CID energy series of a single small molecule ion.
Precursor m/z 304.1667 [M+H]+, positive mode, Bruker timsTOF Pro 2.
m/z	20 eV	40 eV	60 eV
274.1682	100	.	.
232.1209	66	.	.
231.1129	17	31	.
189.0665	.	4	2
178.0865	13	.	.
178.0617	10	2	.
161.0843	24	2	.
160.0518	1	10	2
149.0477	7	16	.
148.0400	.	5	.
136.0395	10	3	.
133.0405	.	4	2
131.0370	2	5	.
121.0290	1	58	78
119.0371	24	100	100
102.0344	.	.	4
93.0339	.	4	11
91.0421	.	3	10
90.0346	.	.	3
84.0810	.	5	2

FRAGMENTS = 93.0339 C6H5O+
FORMULA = C16H21N3O3
SMILES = CCCCC(=O)Nc1nonc1-c1ccc(OC(C)C)cc1
